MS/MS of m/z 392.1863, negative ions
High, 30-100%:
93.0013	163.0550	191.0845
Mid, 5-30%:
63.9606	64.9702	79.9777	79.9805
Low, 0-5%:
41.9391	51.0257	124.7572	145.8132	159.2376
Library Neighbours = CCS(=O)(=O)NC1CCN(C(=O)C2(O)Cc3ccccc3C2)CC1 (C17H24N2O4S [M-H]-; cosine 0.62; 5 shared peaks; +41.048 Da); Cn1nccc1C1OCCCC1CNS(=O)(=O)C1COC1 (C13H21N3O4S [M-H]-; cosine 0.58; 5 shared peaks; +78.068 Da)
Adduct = [M+HCOO]-
Candidate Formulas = C15H29N3O4S (+0.6 ppm), C18H25F4NO (+2.5 ppm), C16H30NO5P (+5.6 ppm); 33 CHNOPSFCl formulas within 10 ppm
Formula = C15H29N3O4S
Precursor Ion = C16H30N3O6S-
Fragments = 191.0845 C7H15N2O2S-, 163.0550 C5H11N2O2S-, 93.0013 C2H5O2S-
Groups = sulfonamide; urea; piperidine
Smiles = CCS(=O)(=O)N1CCC(NC(=O)NC2CCOC(C)(C)C2)CC1
Instrument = Bruker timsTOF Pro 2
Collision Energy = 60 eV
Ccs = 207.7
